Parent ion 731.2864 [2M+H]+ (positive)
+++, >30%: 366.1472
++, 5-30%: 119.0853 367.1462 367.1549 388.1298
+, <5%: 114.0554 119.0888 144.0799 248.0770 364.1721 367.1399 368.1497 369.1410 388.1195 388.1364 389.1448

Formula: C17H23N3O4S
Groups: sulfonamide; benzene ring; morpholine
Smiles: c1(CC(C)c2ccccc2C)nnc(C2CN(S(C)(=O)=O)CCO2)o1
Instrument: Bruker timsTOF Pro 2
Collision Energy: stepped 20/40/60 eV
